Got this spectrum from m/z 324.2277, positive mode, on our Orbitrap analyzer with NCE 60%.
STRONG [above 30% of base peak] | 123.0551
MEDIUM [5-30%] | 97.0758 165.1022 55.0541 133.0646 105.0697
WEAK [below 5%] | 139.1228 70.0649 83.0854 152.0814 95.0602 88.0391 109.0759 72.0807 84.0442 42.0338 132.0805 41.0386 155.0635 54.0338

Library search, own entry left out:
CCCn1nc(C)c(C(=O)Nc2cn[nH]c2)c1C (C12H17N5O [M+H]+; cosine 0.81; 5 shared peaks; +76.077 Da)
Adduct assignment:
[M+H]+
Exact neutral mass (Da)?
323.2209
Formula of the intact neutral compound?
C17H29N3O3
Assign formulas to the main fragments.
165.1022 C9H13N2O+; 139.1228 C8H15N2+; 123.0551 C6H7N2O+; 97.0758 C5H9N2+; 55.0541 C4H7+
Identify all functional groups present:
ester; amide; methoxy; pyrazole
Q: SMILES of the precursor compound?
CCCn1nc(C)c(C(=O)NCC(CC)(CC)C(=O)OC)c1C
